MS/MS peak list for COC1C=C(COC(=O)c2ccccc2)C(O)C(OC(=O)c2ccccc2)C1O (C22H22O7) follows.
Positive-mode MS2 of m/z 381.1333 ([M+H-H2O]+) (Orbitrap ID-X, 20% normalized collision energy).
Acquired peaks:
strong (>30%): 137.0596 105.0333
medium (5-30%): 123.0440 241.0861 109.0646
